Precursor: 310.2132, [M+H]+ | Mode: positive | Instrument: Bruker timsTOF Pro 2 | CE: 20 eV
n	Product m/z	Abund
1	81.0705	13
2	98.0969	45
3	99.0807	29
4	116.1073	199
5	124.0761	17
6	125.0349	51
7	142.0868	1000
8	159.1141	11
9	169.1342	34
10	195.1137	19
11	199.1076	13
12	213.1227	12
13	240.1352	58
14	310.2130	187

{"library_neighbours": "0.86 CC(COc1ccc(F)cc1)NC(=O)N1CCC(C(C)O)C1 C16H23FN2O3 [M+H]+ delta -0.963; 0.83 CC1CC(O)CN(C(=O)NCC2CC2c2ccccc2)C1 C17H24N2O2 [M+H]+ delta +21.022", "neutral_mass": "309.2052", "formula": "C16H27N3O3", "fragments": "240.1352 C11H18N3O3+; 142.0868 C7H12NO2+; 116.1073 C6H14NO+", "smiles": "CCC(CC)c1cc(CNC(=O)N2CCC(CO)CC2)on1"}
